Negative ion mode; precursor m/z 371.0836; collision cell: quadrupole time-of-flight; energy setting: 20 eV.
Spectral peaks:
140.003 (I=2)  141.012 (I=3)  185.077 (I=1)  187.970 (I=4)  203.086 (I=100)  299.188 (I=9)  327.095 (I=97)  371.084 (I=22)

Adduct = [M-H]-
Candidate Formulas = C16H21ClN2O4S (-0.5 ppm), C10H22ClN6O3PS (+2.3 ppm), C17H16N4O4S (+4.4 ppm), C15H26Cl2O4S (-5.4 ppm); 151 CHNOPSFCl formulas within 10 ppm
Formula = C16H21ClN2O4S
Fragments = 327.095 C15H20ClN2O2S-; 187.970 C7H5ClO2S-; 141.012 C7H6ClO-
Neutral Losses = CO2 (carbon dioxide) to 327.095
Rdbe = 7
Groups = carboxylic acid, tertiary amine, sulfonamide, benzene ring, piperidine, aryl chloride
Smiles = OC(=O)c1cc(Cl)cc(S(=O)(=O)NC2CCN(CC=C)CC2)c1C
Name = 5-chloro-2-methyl-3-{[1-(prop-2-en-1-yl)piperidin-4-yl]sulfamoyl}benzoic acid
